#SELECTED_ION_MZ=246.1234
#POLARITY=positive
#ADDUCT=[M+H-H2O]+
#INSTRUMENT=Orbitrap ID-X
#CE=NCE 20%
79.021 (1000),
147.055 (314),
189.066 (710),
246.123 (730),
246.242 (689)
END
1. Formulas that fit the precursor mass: C13H17N3O3 (-1.2 ppm), C8H18ClN7O (+2.1 ppm), C7H18N7O2P (+2.8 ppm), C8H17F4N3O2 (+3.8 ppm); 5 CHNOPSFCl formulas within 5 ppm
2. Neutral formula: C13H17N3O3
3. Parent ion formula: C13H16N3O2+
4. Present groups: carboxylic acid, lactam, pyrazole
5. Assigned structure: Cn1nccc1C1C(C(=O)O)CCC(=O)N1C1CC1
